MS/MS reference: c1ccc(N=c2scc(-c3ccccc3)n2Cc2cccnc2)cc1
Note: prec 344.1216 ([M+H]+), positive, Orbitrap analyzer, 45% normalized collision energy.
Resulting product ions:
92.0493  342 (C6H6N+)
149.0294  175
150.0245  58
150.0374  40
195.0918  61
251.0638  741 (C15H11N2S+)
252.0717  999 (C15H12N2S+)
344.1220  39 (C21H18N3S+)
